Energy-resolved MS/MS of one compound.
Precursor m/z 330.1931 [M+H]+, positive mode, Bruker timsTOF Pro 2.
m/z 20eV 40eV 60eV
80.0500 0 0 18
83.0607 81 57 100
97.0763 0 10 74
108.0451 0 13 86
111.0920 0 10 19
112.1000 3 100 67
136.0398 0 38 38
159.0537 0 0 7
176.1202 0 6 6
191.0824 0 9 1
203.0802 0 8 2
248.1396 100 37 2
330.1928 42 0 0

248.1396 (C13H18N3O2+) rules the low-energy spectrum, and 83.0607 (C4H7N2+) rules the high-energy one.
Provide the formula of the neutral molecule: C17H23N5O2. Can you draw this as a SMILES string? CCN1CCN(C(=O)c2cc(C)nc(O)c2)CC1c1nccn1C.
